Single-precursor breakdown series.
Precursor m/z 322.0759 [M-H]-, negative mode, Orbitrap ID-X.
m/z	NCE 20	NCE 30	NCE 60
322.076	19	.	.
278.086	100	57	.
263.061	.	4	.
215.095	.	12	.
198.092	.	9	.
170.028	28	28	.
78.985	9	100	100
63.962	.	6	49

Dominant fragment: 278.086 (C14H16NO3S-) at low energy, 78.985 (CH3O2S-) at high energy.
FRAGMENTS: 278.086 C14H16NO3S-; 215.095 C13H13NO2-; 170.028 C7H8NO2S-; 78.985 CH3O2S-; 63.962 O2S-
FORMULA: C15H17NO5S
SMILES: CS(=O)(=O)c1cc(NC(=O)CC2C=CCC2)cc(C(=O)O)c1
